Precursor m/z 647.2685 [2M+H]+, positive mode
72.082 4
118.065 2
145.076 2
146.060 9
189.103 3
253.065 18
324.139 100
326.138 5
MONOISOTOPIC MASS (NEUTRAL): 323.1304
Which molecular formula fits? C15H21N3O3S
Exercise: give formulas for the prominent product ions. 189.103 C11H13N2O+, 146.060 C9H8NO+, 72.082 C4H10N+
Report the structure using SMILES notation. O=C(NCCS(=O)(=O)N1CCCC1)C1CC1c1cccnc1
Which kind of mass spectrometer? Bruker timsTOF Pro 2
Collision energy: stepped 20/40/60 eV
CCS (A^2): 237.4
